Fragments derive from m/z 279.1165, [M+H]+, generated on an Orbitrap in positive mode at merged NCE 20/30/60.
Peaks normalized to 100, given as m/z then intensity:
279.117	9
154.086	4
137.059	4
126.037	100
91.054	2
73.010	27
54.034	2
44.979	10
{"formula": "C14H18N2O2S", "smiles": "Cc1csc(C(C)NC(=O)c2occc2C(C)C)n1"}
